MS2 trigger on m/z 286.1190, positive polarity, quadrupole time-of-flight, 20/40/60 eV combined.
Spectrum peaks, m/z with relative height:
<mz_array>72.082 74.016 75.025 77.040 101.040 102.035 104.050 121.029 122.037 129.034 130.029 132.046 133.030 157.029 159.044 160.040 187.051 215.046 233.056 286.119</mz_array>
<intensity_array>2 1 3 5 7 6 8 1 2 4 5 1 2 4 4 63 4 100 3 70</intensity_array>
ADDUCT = [M+H]+
NEUTRAL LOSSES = C4H9N (pyrrolidine) to 215.046
DIAGNOSTIC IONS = 77.040 = phenyl
FORMULA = C15H15N3O3
RDBE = 10
NAME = 3-(1,3-dioxaindan-5-yl)-5-(pyrrolidine-1-carbonyl)-1H-pyrazole
SMILES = O=C(c1cc(-c2ccc3c(c2)OCO3)n[nH]1)N1CCCC1
